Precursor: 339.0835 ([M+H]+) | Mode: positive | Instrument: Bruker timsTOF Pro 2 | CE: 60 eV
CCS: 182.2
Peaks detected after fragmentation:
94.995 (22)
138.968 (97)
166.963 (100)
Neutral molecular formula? C15H18N2O3S2. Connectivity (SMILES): O=C(O)CCCN1CCN(C(=O)c2cc3sccc3s2)CC1.
